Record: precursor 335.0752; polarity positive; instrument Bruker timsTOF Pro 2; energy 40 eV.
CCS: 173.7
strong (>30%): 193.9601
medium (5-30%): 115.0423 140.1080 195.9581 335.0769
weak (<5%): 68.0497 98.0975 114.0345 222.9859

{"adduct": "[M+H]+", "neutral_mass": "334.0681", "precursor_ion": "C16H20BrN2O+", "fragments": "193.9601 C8H5BrN+, 140.1080 C8H14NO+, 115.0423 C8H5N+", "formula": "C16H19BrN2O", "rdbe": "8", "groups": "tertiary amine; nitrile; benzene ring; pyrrolidine; aryl bromide", "smiles": "N#Cc1ccc(CN2CCC(C3CCOC3)C2)c(Br)c1"}
